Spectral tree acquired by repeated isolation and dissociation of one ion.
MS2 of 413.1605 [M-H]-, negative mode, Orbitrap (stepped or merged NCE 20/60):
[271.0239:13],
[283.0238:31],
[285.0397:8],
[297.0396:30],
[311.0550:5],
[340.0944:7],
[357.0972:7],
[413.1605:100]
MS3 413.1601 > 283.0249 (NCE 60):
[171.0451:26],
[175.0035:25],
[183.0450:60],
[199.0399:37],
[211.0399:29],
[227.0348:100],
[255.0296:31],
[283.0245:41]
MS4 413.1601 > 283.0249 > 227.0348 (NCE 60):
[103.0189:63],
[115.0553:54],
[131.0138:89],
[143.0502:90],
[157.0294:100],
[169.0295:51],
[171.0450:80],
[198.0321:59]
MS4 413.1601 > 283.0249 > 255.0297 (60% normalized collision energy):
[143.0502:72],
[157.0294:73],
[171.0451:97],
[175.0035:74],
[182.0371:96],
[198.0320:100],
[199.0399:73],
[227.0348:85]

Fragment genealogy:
C23H25O7- -(C8H18O)-> C15H7O6- -(C2O2)-> C13H7O4-
C23H25O7- -(C8H18O)-> C15H7O6- -(CO)-> C14H7O5-
{"formula": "C23H26O7", "class": "Organoheterocyclic compounds / Benzopyrans", "smiles": "CC(C)=CCc1c(O)cc2oc3cc(O)c(O)c(CCC(C)(C)O)c3c(=O)c2c1O", "name": "Garcinone C"}
